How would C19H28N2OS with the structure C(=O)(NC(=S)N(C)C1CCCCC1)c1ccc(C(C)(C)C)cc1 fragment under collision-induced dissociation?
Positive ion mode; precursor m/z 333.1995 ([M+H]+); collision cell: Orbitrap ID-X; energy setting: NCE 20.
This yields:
74.0057 | 100 = C2H4NS+; 83.0854 | 9 = C6H11+; 114.1275 | 8 = C7H16N+; 156.0839 | 99 = C8H14NS+; 161.0960 | 19 = C11H13O+; 178.1225 | 28 = C11H16NO+; 220.0795 | 2 = C12H14NOS+; 251.1212 | 62 = C13H19N2OS+; 333.1990 | 23 = C19H29N2OS+
